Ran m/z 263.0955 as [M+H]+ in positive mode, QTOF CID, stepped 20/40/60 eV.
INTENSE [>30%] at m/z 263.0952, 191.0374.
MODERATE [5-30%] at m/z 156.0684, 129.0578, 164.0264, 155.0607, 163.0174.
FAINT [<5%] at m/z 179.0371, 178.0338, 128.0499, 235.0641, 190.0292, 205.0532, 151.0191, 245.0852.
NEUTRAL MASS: 262.0873
PRECURSOR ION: C14H16ClN2O+
FRAGMENTS: 191.0374 C10H8ClN2+, 156.0684 C10H8N2+, 129.0578 C9H7N+
FORMULA: C14H15ClN2O
RDBE: 8
GROUPS: alcohol, aniline nitrogen, benzene ring, pyridine, piperidine, aryl chloride
SMILES: OC1CCN(c2ccnc3cc(Cl)ccc23)CC1
NAME: 1-(7-chloroquinolin-4-yl)piperidin-4-ol
